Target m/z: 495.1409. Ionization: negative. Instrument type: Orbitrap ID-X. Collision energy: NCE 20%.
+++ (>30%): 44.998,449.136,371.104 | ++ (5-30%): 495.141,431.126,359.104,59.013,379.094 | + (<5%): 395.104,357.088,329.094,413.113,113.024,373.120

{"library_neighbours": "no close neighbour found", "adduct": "[M+HCOO]-", "formula": "C23H27ClO7", "fragments": "449.136 C23H26ClO7-; 431.126 C23H24ClO6-; 371.104 C21H20ClO4-", "neutral_losses": "CH2O2 (formic acid from the adduct) to 449.136", "smiles": "OC1C(CO)OC(c2ccc(Cl)c(Cc3ccc(OC4CCOC4)cc3)c2)C(O)C1O", "name": "Empagliflozin"}
